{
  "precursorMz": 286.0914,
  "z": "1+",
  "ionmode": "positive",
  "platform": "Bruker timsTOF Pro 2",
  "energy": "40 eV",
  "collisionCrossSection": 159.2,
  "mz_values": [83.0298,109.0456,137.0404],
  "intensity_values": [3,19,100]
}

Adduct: [M+H]+
Formula: C13H16FNO3S
Smiles: c1(C)ccc(C(=O)NCC2CCCS2(=O)=O)c(F)c1
Name: N-[(1,1-dioxo-1lambda6-thiolan-2-yl)methyl]-2-fluoro-4-methylbenzamide
